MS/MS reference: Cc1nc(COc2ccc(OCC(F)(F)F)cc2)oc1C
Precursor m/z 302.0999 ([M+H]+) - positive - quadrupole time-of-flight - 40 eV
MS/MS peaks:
68.050   7 / 69.034   7 / 82.065   3 / 110.061   100 / 111.068   94.
Ion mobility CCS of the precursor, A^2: 171.0
